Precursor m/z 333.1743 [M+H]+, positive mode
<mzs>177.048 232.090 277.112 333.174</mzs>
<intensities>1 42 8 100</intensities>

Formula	C17H24N4OS
Groups	amide; tertiary amine; benzene ring; piperazine
Smiles	CC(C)(C)NC(=O)CN1CCN(c2nsc3ccccc23)CC1
Instrument	Orbitrap ID-X
Collision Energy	NCE 20%
